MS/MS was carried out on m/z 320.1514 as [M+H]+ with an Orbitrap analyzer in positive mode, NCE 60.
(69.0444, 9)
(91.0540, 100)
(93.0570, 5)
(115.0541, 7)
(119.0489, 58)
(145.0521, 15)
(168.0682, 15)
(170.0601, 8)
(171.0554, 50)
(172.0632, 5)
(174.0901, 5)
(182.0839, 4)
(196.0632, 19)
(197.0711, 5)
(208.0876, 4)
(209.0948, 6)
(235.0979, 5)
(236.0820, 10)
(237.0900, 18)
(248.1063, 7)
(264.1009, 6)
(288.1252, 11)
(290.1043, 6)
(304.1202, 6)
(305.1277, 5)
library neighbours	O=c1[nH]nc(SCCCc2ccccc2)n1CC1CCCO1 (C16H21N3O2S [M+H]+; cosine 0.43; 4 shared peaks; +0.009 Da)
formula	C18H17N5O
precursor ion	C18H18N5O+
fragments	288.1252 C17H14N5+; 237.0900 C14H11N3O+; 236.0820 C14H10N3O+; 91.0540 C7H7+; 69.0444 C3H5N2+
smiles	COc1ccccc1-c1c(C)nn2c(-n3ccnc3)cc(C)nc12
